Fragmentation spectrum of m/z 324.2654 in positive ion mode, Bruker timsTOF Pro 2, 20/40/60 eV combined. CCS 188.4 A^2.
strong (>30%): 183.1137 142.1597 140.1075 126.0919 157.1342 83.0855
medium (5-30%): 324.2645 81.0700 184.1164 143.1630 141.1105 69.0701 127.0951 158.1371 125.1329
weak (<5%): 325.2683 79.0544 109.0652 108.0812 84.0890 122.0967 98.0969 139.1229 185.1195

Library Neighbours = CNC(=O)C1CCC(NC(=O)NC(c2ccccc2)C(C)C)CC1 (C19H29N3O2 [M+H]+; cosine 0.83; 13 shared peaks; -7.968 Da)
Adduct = [M+H]+
Neutral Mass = 323.2573
Candidate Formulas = C11H33N9S (+0.5 ppm), C15H34FN3O3 (-0.9 ppm), C18H33N3O2 (+2.6 ppm), C13H34ClN7 (+5.3 ppm), C13H31F2N7 (-8.6 ppm); 7 CHNOPSFCl formulas within 10 ppm
Formula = C18H33N3O2
Groups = amide; urea
Smiles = CCC1CCCCC1CNC(=O)NC1CCC(C(=O)NC)CC1
